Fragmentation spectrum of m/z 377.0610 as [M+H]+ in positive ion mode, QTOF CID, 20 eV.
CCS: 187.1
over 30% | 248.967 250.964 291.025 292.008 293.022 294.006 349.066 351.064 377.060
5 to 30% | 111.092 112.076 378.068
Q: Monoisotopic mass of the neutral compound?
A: 376.0535
Q: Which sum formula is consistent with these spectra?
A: C16H17BrN4O2
Q: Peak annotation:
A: 349.066 C15H18BrN4O+; 292.008 C12H11BrN3O+; 291.025 C12H12BrN4+; 248.967 C10H6BrN2O+; 112.076 C6H10NO+
Q: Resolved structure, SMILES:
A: c1cc(-n2cnc(C(=O)N3CCNC(=O)C3(C)C)c2)ccc1Br
